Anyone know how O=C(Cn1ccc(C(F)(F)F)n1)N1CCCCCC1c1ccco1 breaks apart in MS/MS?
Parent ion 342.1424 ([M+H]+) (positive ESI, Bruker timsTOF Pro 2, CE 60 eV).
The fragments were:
> 30 %: m/z 84.0813 [C5H10N+], 96.0814 [C6H10N+], 149.0325 [C5H4F3N2+]
5–30 %: m/z 75.0048, 77.0391 [C6H5+], 79.0297, 79.0547 [C6H7+], 81.0340 [C5H5O+], 91.0548, 99.0358 [C4H4FN2+], 101.0202, 102.0155 [C4H2F2N+], 129.0261 [C5H3F2N2+]
≤ 5 %: m/z 93.0700 [C7H9+], 116.0619, 122.0216
